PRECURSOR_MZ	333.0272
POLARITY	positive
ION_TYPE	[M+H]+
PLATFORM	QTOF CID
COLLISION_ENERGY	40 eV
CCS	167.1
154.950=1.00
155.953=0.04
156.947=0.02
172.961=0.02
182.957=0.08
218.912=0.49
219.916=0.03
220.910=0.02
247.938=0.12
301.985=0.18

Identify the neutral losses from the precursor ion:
CH5N (methylamine) to 301.985
Formula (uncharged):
C12H17BrN2O2S
Canonical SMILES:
CNC1CCCN(S(=O)(=O)c2cccc(Br)c2)C1
Proper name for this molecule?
1-(3-bromobenzenesulfonyl)-N-methylpiperidin-3-amine
